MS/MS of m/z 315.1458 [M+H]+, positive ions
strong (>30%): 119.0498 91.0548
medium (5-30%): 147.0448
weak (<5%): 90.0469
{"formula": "C16H18N4O3", "fragments": "147.0448 C9H7O2+, 119.0498 C8H7O+, 91.0548 C7H7+", "diagnostic_ions": "91.0548 = benzyl/tropylium", "groups": "amide, benzene ring, morpholine", "smiles": "Cn1ncnc1C1COCCN1C(=O)c1ccc2c(c1)COC2", "instrument": "Bruker timsTOF Pro 2", "collision_energy": "60 eV"}
